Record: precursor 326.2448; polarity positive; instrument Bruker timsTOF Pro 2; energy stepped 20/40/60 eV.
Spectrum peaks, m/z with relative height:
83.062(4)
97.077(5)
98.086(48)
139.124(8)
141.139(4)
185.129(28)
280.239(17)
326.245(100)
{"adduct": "[M+H]+", "formula": "C17H31N3O3", "rdbe": "4", "smiles": "CCC(C(=O)O)N1CCN(CC(=O)NC2CCCC(C)C2)CC1", "name": "2-(4-{[(3-methylcyclohexyl)carbamoyl]methyl}piperazin-1-yl)butanoic acid"}
